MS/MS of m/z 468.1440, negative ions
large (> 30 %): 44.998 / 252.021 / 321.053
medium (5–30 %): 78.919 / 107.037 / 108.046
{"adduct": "[M+HCOO]-", "candidate_formulas": "C22H22ClN5O2 (-1.0 ppm), C19H25N3O6S (-1.4 ppm), C15H27ClF4N3O2P (-1.8 ppm); 87 CHNOPSFCl formulas within 5 ppm", "formula": "C22H22ClN5O2", "groups": "amide, methoxy, benzene ring, aryl chloride", "smiles": "CCNC(=O)CC1N=C(c2ccc(Cl)cc2)c2cc(OC)ccc2-n2c(C)nnc21", "instrument": "Orbitrap ID-X", "collision_energy": "NCE 60"}
